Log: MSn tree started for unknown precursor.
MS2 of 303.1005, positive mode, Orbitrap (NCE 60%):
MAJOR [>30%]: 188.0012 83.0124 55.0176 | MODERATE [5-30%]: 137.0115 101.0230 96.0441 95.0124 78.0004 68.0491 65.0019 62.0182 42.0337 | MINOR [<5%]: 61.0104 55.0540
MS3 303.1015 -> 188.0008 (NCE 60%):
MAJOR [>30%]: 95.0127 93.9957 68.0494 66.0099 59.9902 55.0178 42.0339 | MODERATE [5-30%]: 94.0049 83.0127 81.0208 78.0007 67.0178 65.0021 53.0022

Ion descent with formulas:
C12H19N2O5S+ -(C6H13NO)-> C6H6NO4S+
What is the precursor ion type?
[M+H]+
Neutral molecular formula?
C12H18N2O5S
Molecular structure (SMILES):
C1(CC)COCCN1C(=O)c1coc(S(=O)(=O)NC)c1
